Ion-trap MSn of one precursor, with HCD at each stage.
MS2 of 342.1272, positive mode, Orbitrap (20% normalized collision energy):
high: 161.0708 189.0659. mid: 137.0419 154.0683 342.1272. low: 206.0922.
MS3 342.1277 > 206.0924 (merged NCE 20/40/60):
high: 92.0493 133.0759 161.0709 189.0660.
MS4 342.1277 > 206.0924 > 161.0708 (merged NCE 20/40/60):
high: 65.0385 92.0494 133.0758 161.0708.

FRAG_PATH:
C18H20N3O2S+ -(C8H8S)-> C10H12N3O2+ -(CH3NO)-> C9H9N2O+
Which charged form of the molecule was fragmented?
[M+H]+
Q: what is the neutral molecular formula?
C18H19N3O2S
Report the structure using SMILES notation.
Cn1c(=O)n(CC(=O)N2CCCC2c2ccsc2)c2ccccc21
